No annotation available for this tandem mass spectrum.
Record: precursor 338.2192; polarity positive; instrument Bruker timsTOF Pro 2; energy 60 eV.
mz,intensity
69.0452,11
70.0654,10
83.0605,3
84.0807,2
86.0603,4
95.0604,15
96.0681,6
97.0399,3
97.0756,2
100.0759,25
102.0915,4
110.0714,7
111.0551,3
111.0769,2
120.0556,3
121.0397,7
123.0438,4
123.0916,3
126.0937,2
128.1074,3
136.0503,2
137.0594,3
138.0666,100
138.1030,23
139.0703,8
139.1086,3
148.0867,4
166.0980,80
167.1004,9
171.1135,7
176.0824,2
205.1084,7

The [M+H]+ assignment implies a neutral mass of 338.2192 - 1.0073 = 337.2119 Da.
Within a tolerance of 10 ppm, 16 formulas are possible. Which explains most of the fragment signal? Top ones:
C16H27N5O3 +1.6 ppm, 99%
C14H29F2N5S +2.2 ppm, 39%
C14H24FN9 -5.8 ppm, 91%
C16H27F4N3 -6.5 ppm, 75%
C11H25F2N9O -9.2 ppm, 41%
Only C16H27N5O3 explains m/z 171.1135, assigning it to C8H15N2O2+; C14H24FN9 does not.
Formula C16H27N5O3 matches the most product ion signal (+1.6 ppm, 6 rings plus double bonds).
Peak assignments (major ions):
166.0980 C8H12N3O+, loss of C8H16N2O2
138.1030 C7H12N3+, loss of C9H16N2O3
138.0666 C6H8N3O+, loss of C10H20N2O2
100.0759 C5H10NO+, loss of C11H18N4O2; methylene-morpholinium
95.0604 C5H7N2+, loss of C11H21N3O3
70.0654 C4H8N+, loss of C12H20N4O3
69.0452 C3H5N2+, loss of C13H23N3O3
Cleaved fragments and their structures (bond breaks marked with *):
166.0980 *C(=O)Nc1c(C)nn(CC)c1C
138.1030 *Nc1c(C)nn(CC)c1C
138.0666 *C(=O)Nc1c(C)nn(*)c1C
100.0759 *CN1CCOCC1
Spectrum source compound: CCn1nc(C)c(NC(=O)C(=O)NCCCN2CCOCC2)c1C, C16H27N5O3.
